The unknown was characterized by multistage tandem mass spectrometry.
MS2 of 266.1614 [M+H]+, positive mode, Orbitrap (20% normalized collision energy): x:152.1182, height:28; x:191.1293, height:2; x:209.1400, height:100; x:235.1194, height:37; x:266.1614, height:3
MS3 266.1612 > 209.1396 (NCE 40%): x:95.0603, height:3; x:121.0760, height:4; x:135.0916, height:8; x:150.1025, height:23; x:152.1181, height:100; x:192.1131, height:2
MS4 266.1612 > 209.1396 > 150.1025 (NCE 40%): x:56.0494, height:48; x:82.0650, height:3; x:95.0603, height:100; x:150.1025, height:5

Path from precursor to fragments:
C12H20N5O2+ -(C2H3NO)-> C10H17N4O+ -(C2H5NO)-> C8H12N3+
Q: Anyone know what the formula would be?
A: C12H19N5O2
Q: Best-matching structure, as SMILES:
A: c1(C2CCN(C(=O)CNC(=O)NC)CC2)cnc[nH]1
